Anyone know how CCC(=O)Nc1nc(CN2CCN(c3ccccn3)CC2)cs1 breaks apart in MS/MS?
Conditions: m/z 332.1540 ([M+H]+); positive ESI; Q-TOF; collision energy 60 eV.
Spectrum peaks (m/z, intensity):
| peak_mz | Intensity | ion |
| --- | --- | --- |
| 67.0410 | 3 | C4H5N+ |
| 69.0455 | 3 |  |
| 70.9951 | 18 |  |
| 78.0341 | 33 | C5H4N+ |
| 82.0647 | 3 | C5H8N+ |
| 86.0059 | 11 | C3H4NS+ |
| 94.0660 | 9 |  |
| 95.0603 | 19 | C5H7N2+ |
| 107.0606 | 5 | C6H7N2+ |
| 113.0175 | 100 | C4H5N2S+ |
| 119.0603 | 7 | C7H7N2+ |
| 121.0765 | 74 | C7H9N2+ |
| 132.0671 | 4 | C8H8N2+ |
| 142.0328 | 6 |  |
| 147.0919 | 13 | C9H11N2+ |
| 158.0823 | 2 | C10H10N2+ |
CCS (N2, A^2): 181.2
